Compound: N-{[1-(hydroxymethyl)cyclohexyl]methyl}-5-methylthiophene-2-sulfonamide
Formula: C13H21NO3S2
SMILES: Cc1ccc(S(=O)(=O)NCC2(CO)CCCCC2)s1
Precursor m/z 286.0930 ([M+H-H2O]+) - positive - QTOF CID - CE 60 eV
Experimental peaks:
[67.0550 : 28; 68.0499 : 37; 82.0640 : 29; 85.0111 : 100; 96.0830 : 9; 97.0111 : 69; 113.0061 : 88]
